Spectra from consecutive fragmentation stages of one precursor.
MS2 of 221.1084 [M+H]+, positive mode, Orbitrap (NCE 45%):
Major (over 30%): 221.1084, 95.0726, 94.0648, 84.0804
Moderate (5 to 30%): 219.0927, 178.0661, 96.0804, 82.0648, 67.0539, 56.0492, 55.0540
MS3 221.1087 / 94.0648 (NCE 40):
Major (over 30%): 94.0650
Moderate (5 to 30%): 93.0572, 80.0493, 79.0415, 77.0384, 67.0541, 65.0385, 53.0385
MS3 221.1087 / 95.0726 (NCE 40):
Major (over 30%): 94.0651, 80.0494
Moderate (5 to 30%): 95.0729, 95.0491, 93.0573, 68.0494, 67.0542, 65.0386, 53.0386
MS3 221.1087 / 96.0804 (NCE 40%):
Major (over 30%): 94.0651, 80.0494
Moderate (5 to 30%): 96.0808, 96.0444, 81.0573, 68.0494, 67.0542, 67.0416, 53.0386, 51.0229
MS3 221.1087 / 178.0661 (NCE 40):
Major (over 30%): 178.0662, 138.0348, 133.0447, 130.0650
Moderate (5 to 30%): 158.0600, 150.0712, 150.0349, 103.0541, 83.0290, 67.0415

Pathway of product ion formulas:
C12H14FN2O+, minus C2H5N gives C10H9FNO+
What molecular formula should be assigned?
C12H13FN2O
SMILES:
Fc1ccc2c(C3CCNCC3)noc2c1
